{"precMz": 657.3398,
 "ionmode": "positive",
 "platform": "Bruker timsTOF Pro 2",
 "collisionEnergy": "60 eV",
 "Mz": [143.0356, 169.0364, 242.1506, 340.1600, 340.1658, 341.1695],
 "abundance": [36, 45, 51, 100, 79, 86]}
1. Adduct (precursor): [2M+Na]+
2. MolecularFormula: C17H23N3O3
3. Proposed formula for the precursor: C34H46N6NaO6+
4. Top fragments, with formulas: 169.0364 C8H6N2NaO+
5. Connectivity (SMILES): CN(C)C(=O)C1(NC(=O)c2ccc(C(N)=O)cc2)CCCCC1
6. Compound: N1-[1-(dimethylcarbamoyl)cyclohexyl]benzene-1,4-dicarboxamide
